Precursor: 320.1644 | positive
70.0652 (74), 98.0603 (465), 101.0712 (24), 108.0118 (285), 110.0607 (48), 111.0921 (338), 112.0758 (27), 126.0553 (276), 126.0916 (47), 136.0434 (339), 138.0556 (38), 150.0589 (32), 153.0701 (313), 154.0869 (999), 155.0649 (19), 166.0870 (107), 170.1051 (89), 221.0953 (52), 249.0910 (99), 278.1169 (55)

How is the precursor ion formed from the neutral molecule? [M+H]+
Give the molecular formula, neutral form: C13H25N3O4S
Fragment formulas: 154.0869 C8H12NO2+, 136.0434 C4H10NO2S+, 111.0921 C6H11N2+, 108.0118 C2H6NO2S+, 98.0603 C5H8NO+
Connectivity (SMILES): CC(C)N(CCCNC(=O)C1CCC(=O)NC1)S(C)(=O)=O
What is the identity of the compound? 6-oxo-N-{3-[N-(propan-2-yl)methanesulfonamido]propyl}piperidine-3-carboxamide
Instrument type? Bruker timsTOF Pro 2
Energy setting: 40 eV
Collision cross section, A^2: 162.8
